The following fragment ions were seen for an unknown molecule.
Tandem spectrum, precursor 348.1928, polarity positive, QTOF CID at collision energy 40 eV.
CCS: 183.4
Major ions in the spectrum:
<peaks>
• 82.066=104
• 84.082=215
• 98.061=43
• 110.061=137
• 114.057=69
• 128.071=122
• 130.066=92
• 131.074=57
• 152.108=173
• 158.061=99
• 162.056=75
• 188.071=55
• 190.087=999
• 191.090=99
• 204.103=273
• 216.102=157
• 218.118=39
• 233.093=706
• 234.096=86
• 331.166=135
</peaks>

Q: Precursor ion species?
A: [M+H]+
Q: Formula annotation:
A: C18H25N3O4
Q: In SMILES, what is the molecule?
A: COC(=O)c1cccc(NC2CCN(C(=O)C(C)CC(N)=O)CC2)c1
